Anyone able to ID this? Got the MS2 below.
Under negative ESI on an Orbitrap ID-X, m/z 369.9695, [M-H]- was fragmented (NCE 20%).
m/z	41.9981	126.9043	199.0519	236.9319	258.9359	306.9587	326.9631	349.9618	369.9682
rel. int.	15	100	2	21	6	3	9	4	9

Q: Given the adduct [M-H]-, what is the neutral mass? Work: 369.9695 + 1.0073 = 370.9768 Da.
The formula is C9H11FIN3O4 (-2.8 ppm, RDBE 5).
The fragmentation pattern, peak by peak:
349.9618 C9H9IN3O4-, loss of hydrogen fluoride (FH)
326.9631 C8H9FIN2O3-, loss of CHNO
258.9359 C7H4IN2O-, loss of C2H6FNO3
236.9319 C5H3FIN2-, loss of C4H7NO4
126.9043 I-, loss of C9H10FN3O4; iodide
41.9981 CNO-, loss of C8H10FIN2O3; cyanate
The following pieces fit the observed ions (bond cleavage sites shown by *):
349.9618 *C1C(O)C(CO)OC1n1cc(I)c(N)nc1=O
326.9631 *c1nc(=O)n(C2OC(*)C(O)C2F)cc1I
Identity: Fiacitabine, C9H11FIN3O4, structure Nc1nc(=O)n(C2OC(CO)C(O)C2F)cc1I.
Other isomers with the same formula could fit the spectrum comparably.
